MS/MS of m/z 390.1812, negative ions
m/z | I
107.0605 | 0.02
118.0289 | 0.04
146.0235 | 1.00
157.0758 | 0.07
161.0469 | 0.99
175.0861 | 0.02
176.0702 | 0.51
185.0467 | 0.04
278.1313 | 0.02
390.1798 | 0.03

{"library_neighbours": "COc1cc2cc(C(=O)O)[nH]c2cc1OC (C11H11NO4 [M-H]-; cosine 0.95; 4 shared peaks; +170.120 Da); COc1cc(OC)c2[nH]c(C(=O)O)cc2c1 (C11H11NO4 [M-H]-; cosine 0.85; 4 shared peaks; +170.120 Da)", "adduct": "[M-H]-", "formula": "C23H25N3O3", "fragments": "176.0702 C10H10NO2-; 157.0758 C10H9N2-", "smiles": "CCC1=Nc2ccccc2N=C(NC(=O)C2CC2)C1c1ccc(OC)c(OC)c1", "instrument": "Orbitrap ID-X", "collision_energy": "stepped or merged NCE 20/30/60"}
